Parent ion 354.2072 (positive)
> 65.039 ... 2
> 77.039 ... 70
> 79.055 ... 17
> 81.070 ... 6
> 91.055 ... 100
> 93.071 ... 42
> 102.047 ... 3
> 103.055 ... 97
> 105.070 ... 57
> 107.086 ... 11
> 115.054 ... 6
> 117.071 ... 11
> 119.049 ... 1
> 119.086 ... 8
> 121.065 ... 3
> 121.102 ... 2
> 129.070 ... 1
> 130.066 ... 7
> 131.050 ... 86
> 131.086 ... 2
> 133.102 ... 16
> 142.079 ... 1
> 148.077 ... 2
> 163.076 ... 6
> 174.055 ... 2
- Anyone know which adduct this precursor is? [M+H-H2O]+
- Chemical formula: C22H29NO4
- Any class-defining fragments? 91.055 = benzyl/tropylium; 77.039 = phenyl
- Which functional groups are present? ester; amide; alcohol; methoxy; benzene ring
- Connectivity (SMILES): COC(=O)c1ccc(CCNC(=O)CC23CC4CC(CC(O)(C4)C2)C3)cc1
- Which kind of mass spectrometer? Bruker timsTOF Pro 2
- Collision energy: 60 eV
- CCS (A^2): 185.5
